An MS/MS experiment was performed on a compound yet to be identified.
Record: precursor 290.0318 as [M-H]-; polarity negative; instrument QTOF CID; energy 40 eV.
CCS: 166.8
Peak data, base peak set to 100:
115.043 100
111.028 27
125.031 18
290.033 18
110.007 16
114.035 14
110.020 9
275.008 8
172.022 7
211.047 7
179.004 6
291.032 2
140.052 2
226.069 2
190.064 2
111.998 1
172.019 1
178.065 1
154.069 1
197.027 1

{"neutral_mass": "291.0388", "precursor_ion": "C14H12NO2S2-", "fragments": "275.008 C13H9NO2S2-; 179.004 C8H5NO2S-; 115.043 C8H5N-; 114.035 C8H4N-; 111.028 C6H7S-; 110.020 C6H6S-; 110.007 C5H4NS-", "formula": "C14H13NO2S2", "smiles": "C#Cc1cccc(NS(=O)(=O)c2ccc(CC)s2)c1"}
